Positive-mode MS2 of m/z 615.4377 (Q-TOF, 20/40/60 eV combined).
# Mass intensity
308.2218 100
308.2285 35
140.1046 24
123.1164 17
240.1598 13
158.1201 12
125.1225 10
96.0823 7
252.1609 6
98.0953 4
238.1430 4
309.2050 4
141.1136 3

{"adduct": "[2M+H]+", "formula": "C18H29NO3", "smiles": "CC(C)=CC1C(C(=O)N2CCCC(CCC(=O)O)C2)C1(C)C"}
